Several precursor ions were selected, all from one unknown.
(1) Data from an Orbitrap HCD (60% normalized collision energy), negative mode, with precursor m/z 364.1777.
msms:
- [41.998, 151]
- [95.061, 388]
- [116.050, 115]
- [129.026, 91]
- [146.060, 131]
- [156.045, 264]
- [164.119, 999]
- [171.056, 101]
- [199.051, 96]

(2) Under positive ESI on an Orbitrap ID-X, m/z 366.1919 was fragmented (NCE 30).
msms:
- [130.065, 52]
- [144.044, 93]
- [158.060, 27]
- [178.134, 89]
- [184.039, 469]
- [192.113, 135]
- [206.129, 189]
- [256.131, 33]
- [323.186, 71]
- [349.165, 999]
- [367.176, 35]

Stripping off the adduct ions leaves 365.1850 from 364.1777 as [M-H]-, 365.1846 from 366.1919 as [M+H]+.
MolecularFormula: C20H23N5O2. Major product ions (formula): from the [M-H]- precursor, 164.119 C9H14N3-; 156.045 C10H6NO-; 116.050 C8H6N-; 95.061 C5H7N2-; 41.998 CNO-. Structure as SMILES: Cc1cc(C2CCCN(C(=O)Cn3cc(C(N)=O)c4ccccc43)C2)n[nH]1.
